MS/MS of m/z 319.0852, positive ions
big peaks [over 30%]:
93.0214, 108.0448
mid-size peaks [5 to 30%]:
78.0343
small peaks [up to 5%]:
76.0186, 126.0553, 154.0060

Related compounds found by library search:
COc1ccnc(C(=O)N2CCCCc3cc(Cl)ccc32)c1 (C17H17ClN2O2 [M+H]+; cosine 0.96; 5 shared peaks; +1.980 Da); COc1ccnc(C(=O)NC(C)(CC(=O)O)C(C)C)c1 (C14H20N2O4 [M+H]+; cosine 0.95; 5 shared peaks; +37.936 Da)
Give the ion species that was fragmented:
[M+H]+
Formulas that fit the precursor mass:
C13H16ClFN2O4 (-1.1 ppm), C16H15ClN2O3 (+2.5 ppm), C13H22Cl2F2S (-2.5 ppm), C14H20ClO4P (-2.7 ppm); 76 CHNOPSFCl formulas within 10 ppm
Empirical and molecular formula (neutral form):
C16H15ClN2O3
SMILES:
COc1ccnc(C(=O)N2CC(C)Oc3c(Cl)cccc32)c1
Which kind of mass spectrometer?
Bruker timsTOF Pro 2
CE:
60 eV
CCS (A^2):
170.0
